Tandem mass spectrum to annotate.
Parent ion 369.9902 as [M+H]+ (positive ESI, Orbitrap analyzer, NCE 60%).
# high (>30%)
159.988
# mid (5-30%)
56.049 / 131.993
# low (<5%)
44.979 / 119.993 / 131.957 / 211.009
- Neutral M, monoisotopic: 368.9831
- Ion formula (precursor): C14H13ClN3OS3+
- Key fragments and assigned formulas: 159.988 C5H6NOS2+, 131.993 C4H6NS2+, 56.049 C3H6N+
- Formula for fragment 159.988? C5H6NOS2+
- Interpret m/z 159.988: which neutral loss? C9H7ClN2S
- Provide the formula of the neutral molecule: C14H12ClN3OS3
- Rings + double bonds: 10
- What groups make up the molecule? amide; thioether; benzene ring; thiazole; aryl chloride
- Structure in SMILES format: O=C(CSC1=NCCS1)Nc1nc(-c2ccc(Cl)cc2)cs1
